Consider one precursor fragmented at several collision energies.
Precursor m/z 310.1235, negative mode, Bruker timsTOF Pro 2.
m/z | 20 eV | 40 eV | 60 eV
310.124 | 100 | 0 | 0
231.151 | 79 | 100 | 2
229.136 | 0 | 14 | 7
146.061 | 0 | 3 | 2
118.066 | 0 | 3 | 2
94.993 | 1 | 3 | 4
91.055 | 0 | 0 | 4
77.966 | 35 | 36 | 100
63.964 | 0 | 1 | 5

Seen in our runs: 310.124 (C14H20N3O3S-) tops the low-energy scan, 77.966 (NO2S-) tops the high-energy scan.
Q: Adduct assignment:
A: [M-H]-
Q: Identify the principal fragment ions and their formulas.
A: 231.151 C14H19N2O-, 229.136 C14H17N2O-, 77.966 NO2S-
Q: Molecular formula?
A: C14H21N3O3S
Q: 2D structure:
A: Cc1ccc(CNC(=O)C2CCN(S(N)(=O)=O)CC2)cc1
